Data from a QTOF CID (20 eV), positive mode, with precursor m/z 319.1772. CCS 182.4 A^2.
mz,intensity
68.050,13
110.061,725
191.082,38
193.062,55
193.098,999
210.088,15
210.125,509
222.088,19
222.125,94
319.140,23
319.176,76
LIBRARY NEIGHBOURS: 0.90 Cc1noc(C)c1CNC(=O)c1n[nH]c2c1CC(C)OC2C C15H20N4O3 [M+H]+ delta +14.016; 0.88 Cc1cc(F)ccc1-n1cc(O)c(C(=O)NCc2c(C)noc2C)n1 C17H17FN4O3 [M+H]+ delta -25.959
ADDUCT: [M+H]+
FORMULA: C16H22N4O3
FRAGMENTS: 210.125 C10H16N3O2+, 193.098 C10H13N2O2+, 110.061 C6H8NO+
RDBE: 8
SMILES: Cc1noc(C)c1CNC(=O)c1nn(C)c2c1CC(C)OC2C
